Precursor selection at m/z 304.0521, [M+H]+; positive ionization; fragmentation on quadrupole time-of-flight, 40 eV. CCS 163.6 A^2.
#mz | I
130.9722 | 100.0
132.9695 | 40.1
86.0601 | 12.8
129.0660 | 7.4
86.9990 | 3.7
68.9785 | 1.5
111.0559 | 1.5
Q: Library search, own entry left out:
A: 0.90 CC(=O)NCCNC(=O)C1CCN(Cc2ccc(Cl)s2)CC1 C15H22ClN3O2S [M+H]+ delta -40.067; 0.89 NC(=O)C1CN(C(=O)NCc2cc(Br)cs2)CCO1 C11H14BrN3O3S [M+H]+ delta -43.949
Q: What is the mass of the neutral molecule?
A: 303.0444
Q: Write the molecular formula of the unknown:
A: C11H14ClN3O3S
Q: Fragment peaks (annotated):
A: 130.9722 C5H4ClS+; 129.0660 C5H9N2O2+; 86.0601 C4H8NO+
Q: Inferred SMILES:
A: NC(=O)C1CN(C(=O)NCc2ccc(Cl)s2)CCO1
